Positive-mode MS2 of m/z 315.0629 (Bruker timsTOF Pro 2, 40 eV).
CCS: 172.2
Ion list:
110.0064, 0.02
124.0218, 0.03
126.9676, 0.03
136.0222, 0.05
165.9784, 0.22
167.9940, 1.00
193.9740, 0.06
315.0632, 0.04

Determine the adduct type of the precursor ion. [M+H]+. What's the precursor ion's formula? C16H15N2OS2+. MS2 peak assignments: 193.9740 C8H4NOS2+; 167.9940 C7H6NS2+; 165.9784 C7H4NS2+. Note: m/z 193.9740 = C8H4NOS2+. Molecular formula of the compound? C16H14N2OS2. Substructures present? amide; benzene ring; thiophene; thiazole. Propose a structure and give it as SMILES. Cc1ccc(C)c(NC(=O)c2cnc(-c3ccsc3)s2)c1.
